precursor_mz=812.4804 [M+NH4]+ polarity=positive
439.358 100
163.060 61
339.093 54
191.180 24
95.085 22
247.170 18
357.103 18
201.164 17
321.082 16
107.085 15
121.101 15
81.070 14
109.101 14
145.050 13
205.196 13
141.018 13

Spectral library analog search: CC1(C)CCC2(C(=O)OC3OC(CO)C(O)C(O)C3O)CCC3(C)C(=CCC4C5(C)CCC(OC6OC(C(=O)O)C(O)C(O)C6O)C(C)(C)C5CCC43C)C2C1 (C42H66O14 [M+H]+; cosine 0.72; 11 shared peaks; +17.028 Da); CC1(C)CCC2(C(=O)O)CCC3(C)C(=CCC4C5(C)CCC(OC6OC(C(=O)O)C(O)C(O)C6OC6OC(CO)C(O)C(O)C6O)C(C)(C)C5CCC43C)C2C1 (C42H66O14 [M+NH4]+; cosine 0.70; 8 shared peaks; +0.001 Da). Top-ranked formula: C42H66O14. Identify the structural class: Prenol lipids / Terpene glycosides. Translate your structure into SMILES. CC1(C)CCC2(C(=O)O)CCC3(C)C(=CCC4C5(C)CCC(OC6OC(C(=O)O)C(O)C(OC7OC(CO)C(O)C(O)C7O)C6O)C(C)(C)C5CCC43C)C2C1. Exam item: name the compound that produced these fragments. Calenduloside G. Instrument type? Orbitrap ID-X. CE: NCE 15/20/60 merged.
